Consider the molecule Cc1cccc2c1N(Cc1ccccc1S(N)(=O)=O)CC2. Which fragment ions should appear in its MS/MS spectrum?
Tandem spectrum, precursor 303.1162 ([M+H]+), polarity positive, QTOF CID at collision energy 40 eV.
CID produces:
m/z 117.0576 = 4; 118.0655 = 7; 132.0816 = 48; 133.0892 = 100; 206.0971 = 5; 207.1047 = 13
Ion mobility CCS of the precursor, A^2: 161.9
